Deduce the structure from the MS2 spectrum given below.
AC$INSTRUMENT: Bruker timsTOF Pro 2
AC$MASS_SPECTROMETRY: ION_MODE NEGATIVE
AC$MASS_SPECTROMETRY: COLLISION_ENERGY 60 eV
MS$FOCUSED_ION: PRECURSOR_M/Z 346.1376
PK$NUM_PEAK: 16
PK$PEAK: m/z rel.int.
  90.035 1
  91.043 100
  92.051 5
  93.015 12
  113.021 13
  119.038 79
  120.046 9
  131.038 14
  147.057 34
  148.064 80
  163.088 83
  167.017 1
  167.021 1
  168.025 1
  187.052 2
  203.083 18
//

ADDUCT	[M-H]-
FORMULA	C18H19F2N3O2
RDBE	10
SMILES	CN(CC(=O)Nc1ccc(C(=O)N(C)C)cc1)c1ccc(F)c(F)c1
